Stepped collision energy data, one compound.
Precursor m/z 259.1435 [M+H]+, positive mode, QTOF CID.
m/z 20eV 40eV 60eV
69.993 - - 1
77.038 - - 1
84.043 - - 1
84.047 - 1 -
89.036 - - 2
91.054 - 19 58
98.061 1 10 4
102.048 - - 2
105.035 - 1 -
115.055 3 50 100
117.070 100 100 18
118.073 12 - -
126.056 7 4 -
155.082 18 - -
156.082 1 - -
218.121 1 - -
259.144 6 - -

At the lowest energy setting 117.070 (C9H9+) is the base peak; at the highest, 115.055 (C9H7+) is.
FRAGMENTS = 155.082 C7H11N2O2+; 117.070 C9H9+; 115.055 C9H7+; 91.054 C7H7+
FORMULA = C15H18N2O2
NAME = 1-methyl-5-oxo-N-(3-phenylprop-2-en-1-yl)pyrrolidine-3-carboxamide
SMILES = CN1CC(C(=O)NCC=Cc2ccccc2)CC1=O
